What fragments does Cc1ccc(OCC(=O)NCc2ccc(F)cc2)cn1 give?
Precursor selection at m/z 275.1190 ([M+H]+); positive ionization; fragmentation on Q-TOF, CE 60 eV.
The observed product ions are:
strong (>30%): 109.045 [C7H6F+] 110.060 [C6H8NO+]
medium (5-30%): 67.041 [C4H5N+] 80.049 [C5H6N+] 82.065 [C5H8N+] 83.029 94.029 [C5H4NO+]
weak (<5%): 92.049 [C6H6N+]
Collision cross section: 161.8
